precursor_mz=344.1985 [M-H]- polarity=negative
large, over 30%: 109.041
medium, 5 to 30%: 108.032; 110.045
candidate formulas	C19H27N3O3 (+1.5 ppm), C12H24FN9O2 (+6.0 ppm), C16H31N3O3S (-8.2 ppm); 27 CHNOPSFCl formulas within 10 ppm
formula	C19H27N3O3
fragments	109.041 C5H5N2O-, 108.032 C5H4N2O-
groups	amide; pyridine
smiles	O=C(CC1CCCC1)NC1CCC(C(=O)Nc2cnccc2O)CC1
instrument	Bruker timsTOF Pro 2
collision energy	40 eV
ccs	209.5
